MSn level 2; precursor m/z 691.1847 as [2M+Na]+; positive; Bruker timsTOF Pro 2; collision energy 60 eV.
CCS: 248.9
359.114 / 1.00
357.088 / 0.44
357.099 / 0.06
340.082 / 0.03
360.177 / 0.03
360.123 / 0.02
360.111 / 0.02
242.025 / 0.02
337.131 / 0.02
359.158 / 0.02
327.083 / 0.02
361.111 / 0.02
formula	C16H18N2O4S
precursor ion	C32H36N4NaO8S2+
groups	ester; amide; alcohol; methoxy; benzene ring; thiazole
smiles	COC(=O)C(C)(CO)NC(=O)Cc1csc(-c2ccccc2)n1
name	methyl 3-hydroxy-2-methyl-2-[2-(2-phenyl-1,3-thiazol-4-yl)acetamido]propanoate
